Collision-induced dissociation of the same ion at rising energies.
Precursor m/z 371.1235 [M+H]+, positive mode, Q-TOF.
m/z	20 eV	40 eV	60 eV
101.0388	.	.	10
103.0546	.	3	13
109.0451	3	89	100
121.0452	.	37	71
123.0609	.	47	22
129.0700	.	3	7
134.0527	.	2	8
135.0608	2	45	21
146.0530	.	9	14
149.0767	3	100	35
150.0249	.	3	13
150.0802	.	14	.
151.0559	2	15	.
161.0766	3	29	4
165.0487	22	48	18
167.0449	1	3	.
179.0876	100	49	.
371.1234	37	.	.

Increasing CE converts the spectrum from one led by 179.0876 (C11H12FO+) to one led by 109.0451 (C7H6F+).
Which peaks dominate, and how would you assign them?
179.0876 C11H12FO+, 161.0766 C11H10F+, 151.0559 C9H8FO+, 150.0249 C7H6N2S+, 149.0767 C10H10F+, 146.0530 C10H7F+, 135.0608 C9H8F+, 123.0609 C8H8F+
Based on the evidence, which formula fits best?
C20H19FN2O2S
Give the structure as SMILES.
CN(C(=O)C1(c2ccc(F)cc2)CCOCC1)c1nc2ccccc2s1
